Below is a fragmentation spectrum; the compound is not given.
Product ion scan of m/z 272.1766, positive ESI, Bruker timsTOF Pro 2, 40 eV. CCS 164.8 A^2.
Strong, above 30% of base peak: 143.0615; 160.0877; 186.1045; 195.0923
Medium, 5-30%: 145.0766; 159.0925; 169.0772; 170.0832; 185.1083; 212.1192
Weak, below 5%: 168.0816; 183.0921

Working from [M+H]+: M = 272.1766 - 1.0073 = 271.1693 Da.
Within 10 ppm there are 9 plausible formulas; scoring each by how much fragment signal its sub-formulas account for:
C13H22FN3O2 -1.0 ppm, 10%
C16H21N3O +3.2 ppm, 84%
C9H18FN9 +8.9 ppm, 49%
Best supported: C16H21N3O, mass error +3.2 ppm, RDBE 8.
Fragment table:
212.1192 C13H14N3+, loss of C3H8O
195.0923 C13H11N2+, loss of C3H11NO
186.1045 C11H12N3+, loss of C5H10O
185.1083 C12H13N2+, loss of C4H9NO
170.0832 C11H10N2+, loss of C5H12NO
169.0772 C11H9N2+, loss of C5H13NO
160.0877 C9H10N3+, loss of C7H12O
145.0766 C9H9N2+, loss of C7H13NO
143.0615 C9H7N2+, loss of C7H15NO
Product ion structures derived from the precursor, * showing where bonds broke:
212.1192 *C1CC(Nc2ncnc3ccc(C)cc23)C1
160.0877 *Nc1ncnc2ccc(C)cc12
145.0766 *c1ncnc2ccc(C)cc12
143.0615 *c1ncnc2ccc(C)cc12
Compound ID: 6-methyl-N-[(1s,3s)-3-(propan-2-yloxy)cyclobutyl]quinazolin-4-amine; molecular formula C16H21N3O; SMILES Cc1ccc2ncnc(NC3CC(OC(C)C)C3)c2c1
